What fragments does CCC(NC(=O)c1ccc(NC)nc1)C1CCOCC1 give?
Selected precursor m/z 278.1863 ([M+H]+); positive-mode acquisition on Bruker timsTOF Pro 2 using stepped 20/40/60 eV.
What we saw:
+++ (>30%) at m/z 107.0608; 135.0558; 152.0825; 278.1870.
++ (5-30%) at m/z 78.0342; 80.0498; 109.0762; 121.0401.
+ (<5%) at m/z 94.0529; 150.0668.
CCS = 176.9
